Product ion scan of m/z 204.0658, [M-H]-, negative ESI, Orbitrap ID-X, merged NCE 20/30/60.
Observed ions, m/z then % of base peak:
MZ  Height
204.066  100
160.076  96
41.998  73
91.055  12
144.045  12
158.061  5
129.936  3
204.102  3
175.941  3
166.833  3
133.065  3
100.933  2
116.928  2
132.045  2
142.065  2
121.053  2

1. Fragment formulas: 160.076 C10H10NO-; 91.055 C7H7-; 41.998 CNO-
2. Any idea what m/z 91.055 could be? C7H7-
3. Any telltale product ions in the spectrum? 41.998 = cyanate
4. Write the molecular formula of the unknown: C11H11NO3
5. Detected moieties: carboxylic acid, lactam, benzene ring
6. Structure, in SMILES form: CC(C(=O)O)N1Cc2ccccc2C1=O
